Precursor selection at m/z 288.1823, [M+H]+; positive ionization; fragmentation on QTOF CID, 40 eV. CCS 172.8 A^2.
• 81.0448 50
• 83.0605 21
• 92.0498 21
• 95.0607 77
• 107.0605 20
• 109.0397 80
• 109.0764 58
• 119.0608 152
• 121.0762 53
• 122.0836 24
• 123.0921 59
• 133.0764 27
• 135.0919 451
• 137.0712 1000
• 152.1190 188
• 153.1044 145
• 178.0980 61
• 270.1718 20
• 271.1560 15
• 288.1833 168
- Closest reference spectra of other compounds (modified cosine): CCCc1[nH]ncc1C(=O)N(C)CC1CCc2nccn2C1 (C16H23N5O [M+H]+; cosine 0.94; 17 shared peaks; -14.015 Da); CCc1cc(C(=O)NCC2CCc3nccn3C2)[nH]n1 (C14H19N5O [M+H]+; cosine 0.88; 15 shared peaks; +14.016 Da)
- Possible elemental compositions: C7H23ClFN9 (+0.4 ppm), C15H21N5O (+1.4 ppm), C12H22FN5O2 (-2.5 ppm), C14H26ClN3O (-4.9 ppm), C10H21F4N5 (+6.0 ppm); 9 CHNOPSFCl formulas within 10 ppm
- Candidate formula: C15H21N5O
- Exercise: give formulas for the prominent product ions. 178.0980 C9H12N3O+, 152.1190 C8H14N3+, 137.0712 C7H9N2O+, 135.0919 C8H11N2+, 123.0921 C7H11N2+, 119.0608 C7H7N2+, 109.0397 C5H5N2O+, 95.0607 C5H7N2+
- Product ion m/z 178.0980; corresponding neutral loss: C6H10N2
- SMILES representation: CCCc1[nH]ncc1C(=O)NCC1CCc2nccn2C1
